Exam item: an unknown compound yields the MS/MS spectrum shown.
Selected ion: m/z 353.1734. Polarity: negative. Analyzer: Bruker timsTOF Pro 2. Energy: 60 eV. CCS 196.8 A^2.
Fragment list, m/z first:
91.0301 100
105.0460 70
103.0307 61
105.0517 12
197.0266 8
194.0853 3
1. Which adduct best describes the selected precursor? [M-H]-
2. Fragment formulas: 105.0460 C6H5N2-, 103.0307 C6H3N2-, 91.0301 C5H3N2-
3. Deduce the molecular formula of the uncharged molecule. C18H22N6O2
4. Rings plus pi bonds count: 11
5. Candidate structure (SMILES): CCn1ccnc(N2CCC(NC(=O)c3cc(C#N)cn3C)CC2)c1=O
6. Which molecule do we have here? 4-cyano-N-[1-(4-ethyl-3-oxo-3,4-dihydropyrazin-2-yl)piperidin-4-yl]-1-methyl-1H-pyrrole-2-carboxamide
